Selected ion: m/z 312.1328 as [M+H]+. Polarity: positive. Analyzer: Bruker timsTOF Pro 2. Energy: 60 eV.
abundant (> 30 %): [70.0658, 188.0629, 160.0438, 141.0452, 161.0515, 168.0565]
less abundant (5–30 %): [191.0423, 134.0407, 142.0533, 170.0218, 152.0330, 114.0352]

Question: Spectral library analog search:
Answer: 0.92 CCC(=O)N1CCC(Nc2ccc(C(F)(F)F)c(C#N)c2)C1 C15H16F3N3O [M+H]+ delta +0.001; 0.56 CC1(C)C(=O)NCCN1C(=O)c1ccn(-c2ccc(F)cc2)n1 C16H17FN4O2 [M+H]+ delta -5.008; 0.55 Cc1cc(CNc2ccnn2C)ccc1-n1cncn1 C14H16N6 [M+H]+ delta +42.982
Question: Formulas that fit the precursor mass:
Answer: C15H16F3N3O (+3.1 ppm), C10H17N9OS (-6.9 ppm), C8H13F4N9 (+8.1 ppm); 36 CHNOPSFCl formulas within 10 ppm
Question: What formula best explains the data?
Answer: C15H16F3N3O
Question: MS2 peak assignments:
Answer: 170.0218 C8H3F3N+, 161.0515 C9H6FN2+, 141.0452 C9H5N2+, 70.0658 C4H8N+
Question: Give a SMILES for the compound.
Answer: CCC(=O)N1CCC(Nc2cc(C#N)ccc2C(F)(F)F)C1
